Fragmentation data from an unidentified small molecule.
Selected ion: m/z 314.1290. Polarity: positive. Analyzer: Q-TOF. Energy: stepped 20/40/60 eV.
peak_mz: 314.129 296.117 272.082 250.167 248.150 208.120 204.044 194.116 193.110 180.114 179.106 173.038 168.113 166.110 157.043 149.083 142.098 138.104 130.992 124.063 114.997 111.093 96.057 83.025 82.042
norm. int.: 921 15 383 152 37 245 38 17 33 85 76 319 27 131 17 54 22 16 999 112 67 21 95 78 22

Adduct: [M+H]+
Neutral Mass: 313.1209
Fragments: 272.082 C9H14N5O3S+, 173.038 C6H9N2O2S+, 130.992 C3H3N2O2S+, 114.997 C3H3N2OS+, 96.057 C4H6N3+
Formula: C12H19N5O3S
Rdbe: 6
Smiles: CC(C)n1cc(S(=O)(=O)Nc2noc(C(C)(C)C)n2)cn1
